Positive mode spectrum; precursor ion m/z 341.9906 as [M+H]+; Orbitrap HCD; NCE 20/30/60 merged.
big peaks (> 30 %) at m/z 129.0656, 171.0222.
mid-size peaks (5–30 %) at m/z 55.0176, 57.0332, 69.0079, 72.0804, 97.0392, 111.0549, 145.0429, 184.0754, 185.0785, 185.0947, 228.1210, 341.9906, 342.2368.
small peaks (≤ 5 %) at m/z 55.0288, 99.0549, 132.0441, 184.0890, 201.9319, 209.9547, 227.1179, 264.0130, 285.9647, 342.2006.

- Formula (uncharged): C12H12BrN3O2S
- Fragmentation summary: 171.0222 C6H7N2O2S+, 145.0429 C5H9N2OS+, 97.0392 C4H5N2O+, 69.0079 C2HN2O+, 55.0288 C2H3N2+
- Substructure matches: amide; thioether; benzene ring; aryl bromide
- Give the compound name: N-(3-bromophenyl)-2-[(5-ethyl-1,3,4-oxadiazol-2-yl)sulfanyl]acetamide
- 2D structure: CCc1nnc(SCC(=O)Nc2cccc(Br)c2)o1
